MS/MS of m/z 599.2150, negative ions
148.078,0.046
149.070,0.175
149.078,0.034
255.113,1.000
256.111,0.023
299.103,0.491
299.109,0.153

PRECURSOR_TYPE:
[2M-H]-
What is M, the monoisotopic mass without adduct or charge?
300.1110
Determine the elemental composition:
C16H16N2O4
What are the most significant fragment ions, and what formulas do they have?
299.103 C16H15N2O4-, 255.113 C15H15N2O2-, 148.078 C9H10NO-
What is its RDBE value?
10
Compound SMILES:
Cc1c[nH]cc1C(=O)N1CCOc2ccccc2C1C(=O)O
Instrument:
Bruker timsTOF Pro 2
CE:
20 eV
Collision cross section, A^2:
232.9
